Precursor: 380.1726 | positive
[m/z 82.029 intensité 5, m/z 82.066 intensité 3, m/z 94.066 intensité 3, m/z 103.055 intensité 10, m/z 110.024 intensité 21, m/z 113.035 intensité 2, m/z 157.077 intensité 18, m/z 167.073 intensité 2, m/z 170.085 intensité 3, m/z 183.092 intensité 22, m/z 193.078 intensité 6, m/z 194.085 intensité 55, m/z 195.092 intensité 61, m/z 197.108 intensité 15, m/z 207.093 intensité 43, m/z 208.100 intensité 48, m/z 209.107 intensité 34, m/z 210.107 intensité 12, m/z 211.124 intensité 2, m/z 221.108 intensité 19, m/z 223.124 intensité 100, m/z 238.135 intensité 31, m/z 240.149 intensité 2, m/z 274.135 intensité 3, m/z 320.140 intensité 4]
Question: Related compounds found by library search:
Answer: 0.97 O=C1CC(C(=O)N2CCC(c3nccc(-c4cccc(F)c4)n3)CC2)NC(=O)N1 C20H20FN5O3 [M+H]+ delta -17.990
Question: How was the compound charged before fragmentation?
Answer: [M+H]+
Question: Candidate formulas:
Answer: C15H24F3N5OS (-0.1 ppm), C13H26F4N3O3P (+1.4 ppm), C20H21N5O3 (+2.3 ppm), C19H26ClN3O3 (-2.5 ppm), C12H28F2N3O6P (-8.1 ppm); 77 CHNOPSFCl formulas within 10 ppm
Question: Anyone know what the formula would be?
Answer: C20H21N5O3
Question: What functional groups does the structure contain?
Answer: amide; imide; urea; benzene ring; piperidine; pyrimidine
Question: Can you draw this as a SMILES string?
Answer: O=C1CC(C(=O)N2CCC(c3nccc(-c4ccccc4)n3)CC2)NC(=O)N1
Question: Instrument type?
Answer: Bruker timsTOF Pro 2
Question: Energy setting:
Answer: 60 eV
Question: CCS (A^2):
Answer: 189.4
